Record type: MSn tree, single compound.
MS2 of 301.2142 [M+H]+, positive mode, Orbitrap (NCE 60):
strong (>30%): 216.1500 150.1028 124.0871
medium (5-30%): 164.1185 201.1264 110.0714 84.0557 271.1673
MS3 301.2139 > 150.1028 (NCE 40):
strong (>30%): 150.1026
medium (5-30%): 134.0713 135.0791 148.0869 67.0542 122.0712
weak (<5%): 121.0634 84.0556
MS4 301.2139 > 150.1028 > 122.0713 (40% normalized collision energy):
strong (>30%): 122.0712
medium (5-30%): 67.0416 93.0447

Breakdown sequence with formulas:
C16H25N6+ -(C8H13N3)-> C8H12N3+ -(C2H4)-> C6H8N3+
Q: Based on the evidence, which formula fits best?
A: C16H24N6
Q: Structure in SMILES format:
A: Cn1cnnc1C1CCN(c2nccc(C(C)(C)C)n2)CC1
